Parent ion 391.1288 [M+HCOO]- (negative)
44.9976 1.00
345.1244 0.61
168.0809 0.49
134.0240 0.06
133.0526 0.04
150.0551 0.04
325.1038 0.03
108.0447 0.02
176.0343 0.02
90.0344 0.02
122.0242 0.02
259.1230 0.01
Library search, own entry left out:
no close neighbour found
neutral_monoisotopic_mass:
346.1317
Possible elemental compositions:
C14H15FN8O2 (+1.1 ppm), C21H18N2O3 (-3.3 ppm), C15H23ClF4O2 (-4.8 ppm); 41 CHNOPSFCl formulas within 5 ppm
Elemental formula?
C21H18N2O3
Main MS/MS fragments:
168.0809 C12H10N-; 150.0551 C8H8NO2-; 134.0240 C7H4NO2-; 133.0526 C8H7NO-; 44.9976 CHO2-
Q: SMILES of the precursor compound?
CC(=O)Nc1cccc(OC(=O)N(c2ccccc2)c2ccccc2)c1
Which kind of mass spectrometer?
Orbitrap ID-X
Which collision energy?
merged NCE 15/20/60
